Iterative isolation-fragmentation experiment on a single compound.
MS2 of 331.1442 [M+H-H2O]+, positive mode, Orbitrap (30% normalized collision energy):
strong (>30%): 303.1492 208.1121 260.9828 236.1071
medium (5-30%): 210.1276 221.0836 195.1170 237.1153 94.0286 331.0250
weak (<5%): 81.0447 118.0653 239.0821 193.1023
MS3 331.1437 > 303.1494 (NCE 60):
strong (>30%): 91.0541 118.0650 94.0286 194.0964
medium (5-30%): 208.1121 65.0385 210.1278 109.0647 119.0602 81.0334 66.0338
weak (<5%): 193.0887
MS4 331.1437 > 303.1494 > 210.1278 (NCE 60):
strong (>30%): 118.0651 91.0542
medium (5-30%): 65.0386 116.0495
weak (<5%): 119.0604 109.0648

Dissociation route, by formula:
C21H19N2O2+ -(CO)-> C20H19N2O+ -(C5H3NO)-> C15H16N+
FORMULA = C21H20N2O3
SMILES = Cc1ccc(C(O)(C(=O)NN=Cc2ccco2)c2ccc(C)cc2)cc1
